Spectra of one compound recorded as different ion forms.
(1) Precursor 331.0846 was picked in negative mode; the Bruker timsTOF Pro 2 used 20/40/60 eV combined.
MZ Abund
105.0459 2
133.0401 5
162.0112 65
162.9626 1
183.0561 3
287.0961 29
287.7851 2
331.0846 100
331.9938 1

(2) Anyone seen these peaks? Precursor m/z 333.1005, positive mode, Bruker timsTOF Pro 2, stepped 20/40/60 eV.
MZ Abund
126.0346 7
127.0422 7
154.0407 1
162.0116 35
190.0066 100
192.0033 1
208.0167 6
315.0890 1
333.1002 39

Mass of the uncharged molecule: 332.0919 from 331.0846 as [M-H]-, 332.0932 from 333.1005 as [M+H]+.
{"formula": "C17H17ClN2O3", "fragments": "from the [M-H]- precursor, 287.0961 C16H16ClN2O-; 162.0112 C9H5ClN-", "smiles": "O=C(c1ccc(Cl)c2cccnc12)N1CC(C)CC(C(=O)O)C1", "name": "1-(5-chloroquinoline-8-carbonyl)-5-methylpiperidine-3-carboxylic acid"}
